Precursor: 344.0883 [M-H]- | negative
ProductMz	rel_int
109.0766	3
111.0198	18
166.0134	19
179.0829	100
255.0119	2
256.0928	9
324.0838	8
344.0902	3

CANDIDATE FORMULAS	C16H15N3O6 (-1.5 ppm), C17H16FN3O2S (+2.5 ppm), C16H21ClFNO2S (-2.8 ppm), C16H18ClF2NO3 (+3.6 ppm); 40 CHNOPSFCl formulas within 5 ppm
FORMULA	C17H16FN3O2S
SMILES	N#Cc1ccc(F)c(CSc2nc(O)cc(=O)n2C2CCCC2)c1
INSTRUMENT	Orbitrap ID-X
COLLISION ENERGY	NCE 20
